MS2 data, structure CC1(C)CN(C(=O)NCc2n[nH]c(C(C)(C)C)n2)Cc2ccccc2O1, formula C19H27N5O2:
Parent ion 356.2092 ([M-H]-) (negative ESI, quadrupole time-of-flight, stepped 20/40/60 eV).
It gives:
[153.115, 100]
[179.094, 43]
[356.210, 27]
[250.168, 22]
[176.108, 19]
[106.043, 12]
[137.096, 6]
[137.083, 4]
[138.092, 4]
Collision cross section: 194.0
